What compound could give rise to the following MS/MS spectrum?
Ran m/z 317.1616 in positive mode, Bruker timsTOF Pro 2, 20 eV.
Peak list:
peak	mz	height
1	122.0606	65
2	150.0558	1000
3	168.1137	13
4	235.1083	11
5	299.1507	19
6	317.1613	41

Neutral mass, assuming [M+H]+: 317.1616 - 1.0073 = 316.1543 Da.
Candidates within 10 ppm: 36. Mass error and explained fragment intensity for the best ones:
C9H20N10OS +0.3 ppm, 100%
C13H21FN4O4 -1.1 ppm, 100%
C16H20N4O3 +2.5 ppm, 100%
C11H21ClN8O +5.2 ppm, 100%
C10H21N8O2P +5.7 ppm, 100%
Rather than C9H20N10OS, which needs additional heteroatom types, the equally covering C16H20N4O3 is selected (+2.5 ppm, RDBE 9).
Product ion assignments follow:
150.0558 C8H8NO2+, loss of C8H13N3O
122.0606 C7H8NO+, loss of C9H13N3O2
Substructures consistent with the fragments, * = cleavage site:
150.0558 *C(=O)Cn1cccc(C)c1=O
122.0606 *Cn1cccc(C)c1=O
Pretty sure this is N-[(2S,3S)-2-(1-methyl-1H-pyrazol-5-yl)oxolan-3-yl]-2-(3-methyl-2-oxo-1,2-dihydropyridin-1-yl)acetamide, C16H20N4O3, SMILES Cc1cccn(CC(=O)NC2CCOC2c2ccnn2C)c1=O.
The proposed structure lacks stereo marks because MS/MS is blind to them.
